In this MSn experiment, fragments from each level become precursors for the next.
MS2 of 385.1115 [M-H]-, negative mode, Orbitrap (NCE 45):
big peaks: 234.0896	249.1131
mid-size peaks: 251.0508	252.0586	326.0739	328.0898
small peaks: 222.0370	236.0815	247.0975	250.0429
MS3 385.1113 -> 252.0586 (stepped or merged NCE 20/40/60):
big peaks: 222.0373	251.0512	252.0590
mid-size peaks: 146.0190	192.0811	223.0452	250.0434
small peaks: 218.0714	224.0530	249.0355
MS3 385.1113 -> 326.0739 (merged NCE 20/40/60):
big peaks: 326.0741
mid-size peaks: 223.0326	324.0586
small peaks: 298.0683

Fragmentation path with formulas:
C22H17N4OS- -(C8H7NO)-> C14H10N3S-
C22H17N4OS- -(C2H5NO)-> C20H12N3S-
What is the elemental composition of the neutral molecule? C22H18N4OS. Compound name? Axitinib. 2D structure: CNC(=O)c1ccccc1Sc1ccc2c(C=Cc3ccccn3)n[nH]c2c1.
